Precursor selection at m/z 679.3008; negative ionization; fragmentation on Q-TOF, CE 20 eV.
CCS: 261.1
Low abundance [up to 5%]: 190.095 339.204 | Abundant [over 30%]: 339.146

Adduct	[2M-H]-
Formula	C18H20N4O3
Rdbe	11
